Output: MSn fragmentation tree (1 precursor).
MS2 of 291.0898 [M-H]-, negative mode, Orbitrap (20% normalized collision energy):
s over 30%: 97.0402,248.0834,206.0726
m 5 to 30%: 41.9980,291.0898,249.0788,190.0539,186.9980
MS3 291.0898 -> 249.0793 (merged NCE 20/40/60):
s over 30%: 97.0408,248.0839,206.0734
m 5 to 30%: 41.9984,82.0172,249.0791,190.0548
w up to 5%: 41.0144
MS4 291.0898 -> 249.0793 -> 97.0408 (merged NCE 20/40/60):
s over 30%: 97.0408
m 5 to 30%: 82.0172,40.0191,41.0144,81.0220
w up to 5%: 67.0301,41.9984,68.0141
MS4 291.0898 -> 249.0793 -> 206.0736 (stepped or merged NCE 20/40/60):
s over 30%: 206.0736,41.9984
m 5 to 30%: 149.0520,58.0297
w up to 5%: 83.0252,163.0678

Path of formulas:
C13H12FN4O3- -(C2H2O)-> C11H10FN4O2- -(C7H5FN2O)-> C4H5N2O-
C13H12FN4O3- -(C2H2O)-> C11H10FN4O2- -(CHNO)-> C10H9FN3O-
Best-fit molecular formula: C13H13FN4O3
Give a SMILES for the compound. Cc1cc(NC(=O)CNc2ccc(F)c(C(N)=O)c2)no1
